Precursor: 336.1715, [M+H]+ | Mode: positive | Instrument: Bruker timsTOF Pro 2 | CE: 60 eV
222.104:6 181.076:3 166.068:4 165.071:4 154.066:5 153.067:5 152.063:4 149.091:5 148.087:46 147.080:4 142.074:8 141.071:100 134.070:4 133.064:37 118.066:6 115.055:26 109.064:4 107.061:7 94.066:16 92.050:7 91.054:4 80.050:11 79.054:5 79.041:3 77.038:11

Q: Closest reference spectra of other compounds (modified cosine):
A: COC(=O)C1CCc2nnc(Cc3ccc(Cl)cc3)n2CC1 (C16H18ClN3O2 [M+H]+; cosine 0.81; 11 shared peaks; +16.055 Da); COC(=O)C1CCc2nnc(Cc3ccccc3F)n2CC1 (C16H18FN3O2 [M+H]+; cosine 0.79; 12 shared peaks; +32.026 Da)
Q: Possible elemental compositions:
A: C20H21N3O2 (+2.5 ppm), C10H22FN9OS (-2.9 ppm), C11H24F3N3O5 (-7.7 ppm), C18H20F3N3 (+9.8 ppm); 37 CHNOPSFCl formulas within 10 ppm
Q: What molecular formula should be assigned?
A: C20H21N3O2
Q: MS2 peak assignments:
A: 222.104 C14H12N3+; 148.087 C8H10N3+; 141.071 C11H9+; 107.061 C6H7N2+; 77.038 C6H5+
Q: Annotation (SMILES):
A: c12nnc(Cc3cccc4ccccc34)n1CCC(C(=O)OC)CC2
